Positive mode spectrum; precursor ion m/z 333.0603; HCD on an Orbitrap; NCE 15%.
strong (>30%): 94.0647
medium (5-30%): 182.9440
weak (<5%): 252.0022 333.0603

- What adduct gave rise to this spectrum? [M+H]+
- Write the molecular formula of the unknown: C16H17BrN2O
- Hydrogen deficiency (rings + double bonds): 9
- Inferred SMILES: Cn1cccc1CN(C(=O)c1ccccc1Br)C1CC1
